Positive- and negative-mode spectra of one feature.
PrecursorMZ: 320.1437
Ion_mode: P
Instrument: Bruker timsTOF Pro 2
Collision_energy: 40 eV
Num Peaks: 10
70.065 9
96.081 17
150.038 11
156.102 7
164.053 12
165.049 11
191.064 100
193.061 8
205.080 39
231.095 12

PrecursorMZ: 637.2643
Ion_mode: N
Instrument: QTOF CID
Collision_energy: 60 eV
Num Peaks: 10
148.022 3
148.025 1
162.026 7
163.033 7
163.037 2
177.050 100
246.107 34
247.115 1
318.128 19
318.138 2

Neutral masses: 319.1364 from 320.1437 as [M+H]+, 319.1358 from 637.2643 as [2M-H]-.
formula: C16H21N3O2S
fragments: from the [2M-H]- precursor, 246.107 C13H16N3S-, 177.050 C9H9N2S-, 163.033 C8H7N2S-
smiles: Cc1cccc2nc(N3CCN(CCC(=O)O)CC3C)sc12
